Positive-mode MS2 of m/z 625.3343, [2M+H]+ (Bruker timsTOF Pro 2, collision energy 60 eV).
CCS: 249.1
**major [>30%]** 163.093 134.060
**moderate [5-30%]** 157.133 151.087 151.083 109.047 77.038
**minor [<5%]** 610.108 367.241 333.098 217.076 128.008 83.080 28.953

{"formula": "C19H21FN2O", "smiles": "NC(=O)c1cccc(CNC2(c3ccc(F)cc3)CCCC2)c1"}
